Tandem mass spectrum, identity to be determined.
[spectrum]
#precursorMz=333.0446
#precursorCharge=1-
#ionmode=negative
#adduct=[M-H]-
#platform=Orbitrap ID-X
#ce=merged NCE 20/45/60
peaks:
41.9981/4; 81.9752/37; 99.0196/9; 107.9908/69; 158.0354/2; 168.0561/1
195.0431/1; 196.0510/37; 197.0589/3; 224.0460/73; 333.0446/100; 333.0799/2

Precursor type [M-H]-; M(neutral) = 333.0446 + 1.0073 = 334.0519 Da.
Entry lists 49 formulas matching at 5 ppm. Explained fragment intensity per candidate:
C9H11F5N4O2S -1.2 ppm, 99%
C17H10N4O2S -1.7 ppm, 100%
C10H15F4N2O2PS -2.8 ppm, 100%
C10H7FN10OS +2.9 ppm, 96%
Equal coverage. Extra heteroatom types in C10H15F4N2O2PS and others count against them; C17H10N4O2S stands (-1.7 ppm, RDBE 15).
Main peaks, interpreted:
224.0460 C12H6N3O2-, loss of C5H3NS
197.0589 C11H7N3O-, loss of C6H2NOS
196.0510 C11H6N3O-, loss of C6H3NOS
107.9908 C5H2NS-, loss of C12H7N3O2
41.9981 CNO-, loss of C16H9N3OS; cyanate
Structure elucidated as N#Cc1ccsc1C(=O)Nc1ccc2nc(-c3ccco3)[nH]c2c1; its formula is C17H10N4O2S.
